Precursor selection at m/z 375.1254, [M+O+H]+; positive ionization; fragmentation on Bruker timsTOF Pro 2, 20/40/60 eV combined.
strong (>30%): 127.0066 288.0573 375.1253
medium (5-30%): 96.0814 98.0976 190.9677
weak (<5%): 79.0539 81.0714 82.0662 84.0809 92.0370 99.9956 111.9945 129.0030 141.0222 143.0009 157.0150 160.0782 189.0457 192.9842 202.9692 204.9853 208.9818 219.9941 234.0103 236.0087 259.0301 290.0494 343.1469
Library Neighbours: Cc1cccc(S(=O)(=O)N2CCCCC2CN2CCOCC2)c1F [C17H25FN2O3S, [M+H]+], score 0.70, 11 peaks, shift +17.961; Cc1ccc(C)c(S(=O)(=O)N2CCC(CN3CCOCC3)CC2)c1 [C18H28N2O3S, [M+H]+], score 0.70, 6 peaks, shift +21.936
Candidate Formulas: C15H23ClN4O2S (+0.5 ppm), C17H20F2O6 (+1.2 ppm), C14H25Cl2FN2O3 (+1.6 ppm); 95 CHNOPSFCl formulas within 10 ppm
Formula: C15H23ClN4O2S
Groups: tertiary amine, sulfonamide, pyridine, pyrrolidine, aryl chloride
Smiles: Nc1ncc(Cl)cc1S(=O)(=O)N1CCCCC(N2CCCC2)C1
